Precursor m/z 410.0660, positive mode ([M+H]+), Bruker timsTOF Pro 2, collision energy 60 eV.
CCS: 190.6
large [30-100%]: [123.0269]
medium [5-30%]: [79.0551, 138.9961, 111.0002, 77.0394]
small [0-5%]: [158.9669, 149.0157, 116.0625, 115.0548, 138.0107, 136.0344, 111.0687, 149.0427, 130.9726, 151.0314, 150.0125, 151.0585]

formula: C19H20ClNO3S2
groups: amide, thioether, benzene ring, aryl chloride
smiles: Cc1ccc(SCCNC(=O)C2(S(=O)(=O)c3ccc(Cl)cc3)CC2)cc1
